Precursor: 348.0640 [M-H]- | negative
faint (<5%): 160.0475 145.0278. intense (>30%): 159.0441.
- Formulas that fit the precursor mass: C13H14F3N3O3S (+1.4 ppm), C11H16F4NO5P (+3.0 ppm), C8H15ClF3N7OS (+3.8 ppm), C10H12F5N3O5 (+4.5 ppm), C15H15N3O5S (-5.6 ppm); 104 CHNOPSFCl formulas within 10 ppm
- Which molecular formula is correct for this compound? C13H14F3N3O3S
- Connectivity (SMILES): CCCn1c(O)nnc1S(=O)(=O)Cc1ccccc1C(F)(F)F
- Instrument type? Bruker timsTOF Pro 2
- CE: 60 eV
- Collision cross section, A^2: 168.6
